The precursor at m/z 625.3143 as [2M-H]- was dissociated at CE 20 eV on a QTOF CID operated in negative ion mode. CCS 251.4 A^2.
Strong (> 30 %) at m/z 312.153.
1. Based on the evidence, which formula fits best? C15H21F2N3O2
2. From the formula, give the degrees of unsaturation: 6
